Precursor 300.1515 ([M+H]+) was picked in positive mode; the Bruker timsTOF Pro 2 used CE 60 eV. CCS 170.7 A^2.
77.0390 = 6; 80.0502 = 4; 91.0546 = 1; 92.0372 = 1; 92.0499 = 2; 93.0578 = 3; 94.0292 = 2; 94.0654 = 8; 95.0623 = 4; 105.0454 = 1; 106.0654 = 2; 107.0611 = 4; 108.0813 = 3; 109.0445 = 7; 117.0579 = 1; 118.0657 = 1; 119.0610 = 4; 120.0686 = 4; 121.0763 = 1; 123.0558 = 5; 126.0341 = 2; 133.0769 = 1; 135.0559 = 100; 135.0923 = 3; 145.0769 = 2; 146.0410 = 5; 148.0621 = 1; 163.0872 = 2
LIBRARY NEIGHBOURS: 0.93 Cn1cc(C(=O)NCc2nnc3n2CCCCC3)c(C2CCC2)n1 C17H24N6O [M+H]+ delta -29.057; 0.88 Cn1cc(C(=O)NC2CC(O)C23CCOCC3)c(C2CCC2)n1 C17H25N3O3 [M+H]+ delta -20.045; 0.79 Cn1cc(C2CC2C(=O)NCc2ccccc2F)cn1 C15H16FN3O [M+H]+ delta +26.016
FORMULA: C17H18FN3O
PRECURSOR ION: C17H19FN3O+
SMILES: Cn1cc(C(=O)N2CCc3cc(F)ccc32)c(C2CCC2)n1
